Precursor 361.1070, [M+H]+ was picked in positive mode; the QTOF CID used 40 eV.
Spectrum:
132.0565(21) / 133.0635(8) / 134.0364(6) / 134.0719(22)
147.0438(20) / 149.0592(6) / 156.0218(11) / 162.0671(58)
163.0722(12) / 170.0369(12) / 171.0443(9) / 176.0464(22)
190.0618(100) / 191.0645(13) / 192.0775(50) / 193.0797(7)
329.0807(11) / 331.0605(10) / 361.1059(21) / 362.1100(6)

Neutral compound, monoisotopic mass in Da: 360.0989
Composition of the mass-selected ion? C17H18ClN4O3+
Fragment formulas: 329.0807 C16H14ClN4O2+; 192.0775 C9H10N3O2+; 190.0618 C9H8N3O2+; 170.0369 C8H9ClNO+; 162.0671 C8H8N3O+; 147.0438 C9H7O2+; 134.0719 C7H8N3+; 132.0565 C7H6N3+
Q: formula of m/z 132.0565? C7H6N3+
Which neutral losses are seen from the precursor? CH4O (methanol) to 329.0807
Assigned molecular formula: C17H17ClN4O3
Note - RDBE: 11
Contained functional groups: amide; methoxy; benzene ring; pyridine; pyrazole; aryl chloride
Structure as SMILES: COc1ccc(N(C)C(=O)c2cnc3c(cnn3C)c2OC)cc1Cl
